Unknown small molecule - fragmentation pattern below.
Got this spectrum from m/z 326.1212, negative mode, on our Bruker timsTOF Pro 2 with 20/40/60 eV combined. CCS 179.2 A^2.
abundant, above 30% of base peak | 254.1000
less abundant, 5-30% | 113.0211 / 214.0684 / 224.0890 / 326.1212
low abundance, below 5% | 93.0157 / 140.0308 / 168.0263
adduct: [M-H]-
formula: C16H19F2NO4
smiles: O=C(O)CCN(Cc1ccc(F)c(F)c1)C(=O)C1CCCOC1
